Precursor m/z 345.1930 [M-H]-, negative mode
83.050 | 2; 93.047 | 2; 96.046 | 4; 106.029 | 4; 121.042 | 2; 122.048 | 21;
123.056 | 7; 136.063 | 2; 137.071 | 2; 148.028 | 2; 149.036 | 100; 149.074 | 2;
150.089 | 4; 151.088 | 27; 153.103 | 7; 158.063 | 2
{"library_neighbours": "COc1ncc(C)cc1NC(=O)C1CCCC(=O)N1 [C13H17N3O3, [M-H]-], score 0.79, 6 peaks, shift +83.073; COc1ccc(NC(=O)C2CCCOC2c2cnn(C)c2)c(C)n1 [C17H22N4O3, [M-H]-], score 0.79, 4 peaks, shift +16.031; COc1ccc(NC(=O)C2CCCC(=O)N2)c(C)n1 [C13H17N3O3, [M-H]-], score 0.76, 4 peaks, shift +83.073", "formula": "C18H26N4O3", "fragments": "151.088 C8H11N2O-, 149.036 C7H5N2O2-, 122.048 C6H6N2O-", "groups": "lactam; urea; pyridine; piperidine", "smiles": "Cc1cnc(OC(C)C)c(NC(=O)N2CCCC3C(=O)N(C)CC32)c1", "instrument": "Bruker timsTOF Pro 2", "collision_energy": "60 eV", "ccs": "189.7"}
